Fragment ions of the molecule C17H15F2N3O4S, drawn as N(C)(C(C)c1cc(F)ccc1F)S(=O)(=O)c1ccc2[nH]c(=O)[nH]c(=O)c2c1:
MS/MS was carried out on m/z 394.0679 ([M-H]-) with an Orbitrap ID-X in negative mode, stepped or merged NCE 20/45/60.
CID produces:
41.9981:5 121.0164:11 136.0272:6 149.0110:2 160.0272:100 163.0143:16 176.0221:9 188.0459:16 189.0537:13 223.9892:3 394.0680:70
